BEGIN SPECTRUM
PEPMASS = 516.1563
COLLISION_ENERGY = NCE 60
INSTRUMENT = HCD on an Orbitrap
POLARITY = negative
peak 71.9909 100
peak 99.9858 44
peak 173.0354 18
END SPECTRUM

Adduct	[M-H]-
Neutral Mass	517.1631
Candidate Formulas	C15H29ClFN9O6S (+0.3 ppm), C23H27N5O7S (+0.9 ppm), C15H31F3N3O11P (-2.4 ppm), C14H33ClFN5O10S (+2.9 ppm), C22H28N7O4PS (-4.9 ppm); 205 CHNOPSFCl formulas within 5 ppm
Formula	C23H27N5O7S
Fragments	173.0354 C9H5N2O2-, 99.9858 C3H2NOS-, 71.9909 C2H2NS-
Class	Amino acids, peptides, and analogues
Name	piperacillin
Smiles	CCN1CCN(C(=O)NC(C(=O)NC2C(=O)N3C2SC(C)(C)C3C(=O)O)c2ccccc2)C(=O)C1=O
